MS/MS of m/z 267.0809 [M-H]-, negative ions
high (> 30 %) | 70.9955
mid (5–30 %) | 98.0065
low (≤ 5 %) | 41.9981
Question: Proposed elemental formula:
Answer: C12H16N2O3S
Question: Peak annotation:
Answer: 98.0065 C4H4NS-
Question: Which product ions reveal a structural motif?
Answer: 41.9981 = cyanate
Question: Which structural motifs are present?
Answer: carboxylic acid, amide, thiazole
Question: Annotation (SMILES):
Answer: Cc1ncsc1C(=O)NC1(C(=O)O)CCCCC1
Question: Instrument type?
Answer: Orbitrap ID-X
Question: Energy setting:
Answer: NCE 60%
